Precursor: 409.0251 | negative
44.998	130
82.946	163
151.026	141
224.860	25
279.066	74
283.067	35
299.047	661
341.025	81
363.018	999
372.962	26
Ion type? [M+HCOO]-
MolecularFormula: C12H20Cl4N2O2
Which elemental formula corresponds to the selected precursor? C13H21Cl4N2O4-
Fragmentation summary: 363.018 C12H19Cl4N2O2-; 299.047 C11H18Cl3N2O-; 279.066 C11H17Cl2N2O2-; 82.946 CHCl2-
Give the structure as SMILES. O=C(NCCCCCCCCNC(=O)C(Cl)Cl)C(Cl)Cl
Instrument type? Orbitrap ID-X
CE: NCE 15/20/60 merged
